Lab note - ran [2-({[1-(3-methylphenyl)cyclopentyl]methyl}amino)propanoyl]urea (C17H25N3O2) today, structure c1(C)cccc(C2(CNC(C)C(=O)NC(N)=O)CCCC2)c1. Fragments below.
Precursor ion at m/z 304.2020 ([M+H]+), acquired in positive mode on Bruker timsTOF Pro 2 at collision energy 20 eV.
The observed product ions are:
DOMINANT: m/z 105.0702 173.1330 287.1757
INTERMEDIATE: m/z 81.0697 89.0712 115.0507 216.1749 261.1967 304.2023
MINOR: m/z 132.0773
